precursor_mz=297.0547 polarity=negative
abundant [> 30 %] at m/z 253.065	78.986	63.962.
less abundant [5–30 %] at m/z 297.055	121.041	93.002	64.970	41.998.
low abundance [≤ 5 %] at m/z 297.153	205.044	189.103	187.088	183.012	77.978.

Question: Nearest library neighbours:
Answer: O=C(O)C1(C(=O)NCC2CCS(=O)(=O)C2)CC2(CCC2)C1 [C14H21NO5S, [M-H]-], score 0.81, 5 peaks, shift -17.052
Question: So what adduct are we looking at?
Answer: [M-H]-
Question: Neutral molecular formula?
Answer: C12H14N2O5S
Question: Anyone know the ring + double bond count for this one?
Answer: 7
Question: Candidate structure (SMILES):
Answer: C1C(NC(=O)c2ccc(C(=O)O)nc2)CCCS1(=O)=O
Question: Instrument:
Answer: Orbitrap ID-X, MSn scans merged into one pseudo-MS2
Question: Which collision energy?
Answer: NCE 20/30/40/60 merged
